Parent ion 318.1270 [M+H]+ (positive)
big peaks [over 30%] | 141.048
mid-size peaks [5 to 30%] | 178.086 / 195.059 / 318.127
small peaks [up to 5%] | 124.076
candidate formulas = C16H19N3O2S (-0.2 ppm), C8H21ClFN7OS (-1.1 ppm), C14H21FNO4P (+1.6 ppm), C11H14F3N7O (-4.6 ppm); 24 CHNOPSFCl formulas within 5 ppm
formula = C16H19N3O2S
fragments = 195.059 C9H11N2OS+, 178.086 C10H12NO2+, 141.048 C6H9N2S+
smiles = COc1ccccc1NC(=O)CCSc1nc(C)cc(C)n1
instrument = Orbitrap ID-X
collision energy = NCE 15%
